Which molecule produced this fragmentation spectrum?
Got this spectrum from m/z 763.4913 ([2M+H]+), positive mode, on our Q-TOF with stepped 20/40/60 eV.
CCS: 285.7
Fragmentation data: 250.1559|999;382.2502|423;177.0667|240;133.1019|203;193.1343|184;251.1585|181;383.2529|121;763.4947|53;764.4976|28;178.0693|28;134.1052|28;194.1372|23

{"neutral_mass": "381.2416", "precursor_ion": "C46H63N6O4+", "fragments": "382.2502 C23H32N3O2+, 250.1559 C13H20N3O2+, 193.1343 C11H17N2O+, 177.0667 C9H9N2O2+, 133.1019 C10H13+", "formula": "C23H31N3O2", "rdbe": "10", "groups": "amide; secondary amine; benzene ring", "smiles": "c1(NC(=O)CNC(C)c2cc(C)ccc2C)cccc(C(=O)N(CC)CC)c1"}
